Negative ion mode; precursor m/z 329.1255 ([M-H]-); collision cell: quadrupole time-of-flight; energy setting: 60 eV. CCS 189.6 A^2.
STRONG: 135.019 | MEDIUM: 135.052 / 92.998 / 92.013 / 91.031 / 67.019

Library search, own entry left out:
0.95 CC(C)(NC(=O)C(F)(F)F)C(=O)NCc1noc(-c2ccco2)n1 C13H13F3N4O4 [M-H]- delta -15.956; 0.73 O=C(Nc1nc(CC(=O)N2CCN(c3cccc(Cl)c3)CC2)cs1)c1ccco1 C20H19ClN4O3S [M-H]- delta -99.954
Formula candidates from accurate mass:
C16H18N4O4 (-0.1 ppm), C13H22ClF3N2O2 (+1.8 ppm), C8H23ClN8O2S (-7.7 ppm), C16H23FO4S (+8.1 ppm), C14H25F3OS2 (+8.7 ppm); 56 CHNOPSFCl formulas within 10 ppm
Give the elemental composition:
C16H18N4O4
Annotated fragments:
135.019 C6H3N2O2-, 91.031 C5H3N2-, 67.019 C4H3O-
Unsaturation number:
10
Please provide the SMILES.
O=C(NCc1noc(-c2ccco2)n1)C1(C(=O)NC2CC2)CCC1
What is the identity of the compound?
N1-cyclopropyl-N'1-{[5-(furan-2-yl)-1,2,4-oxadiazol-3-yl]methyl}cyclobutane-1,1-dicarboxamide
